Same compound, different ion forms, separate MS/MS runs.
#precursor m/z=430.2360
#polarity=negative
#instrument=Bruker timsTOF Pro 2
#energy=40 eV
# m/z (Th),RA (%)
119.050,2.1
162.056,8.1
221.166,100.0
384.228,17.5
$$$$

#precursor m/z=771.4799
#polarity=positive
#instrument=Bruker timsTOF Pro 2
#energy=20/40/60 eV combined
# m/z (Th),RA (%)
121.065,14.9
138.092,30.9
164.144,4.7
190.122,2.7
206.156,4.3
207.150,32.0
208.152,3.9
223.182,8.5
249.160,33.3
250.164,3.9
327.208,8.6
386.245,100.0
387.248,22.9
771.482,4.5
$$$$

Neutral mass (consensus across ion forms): 385.2378 from 430.2360 as [M+HCOO]-, 385.2363 from 771.4799 as [2M+H]+
- Write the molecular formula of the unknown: C22H31N3O3
- Fragment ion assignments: from the [2M+H]+ precursor, 386.245 C22H32N3O3+, 249.160 C14H21N2O2+, 207.150 C12H19N2O+, 138.092 C8H12NO+, 121.065 C8H9O+
- Proposed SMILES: CC(=O)NC1(CNC(=O)NCCc2ccc(O)cc2)C2CC3CC(C2)CC1C3
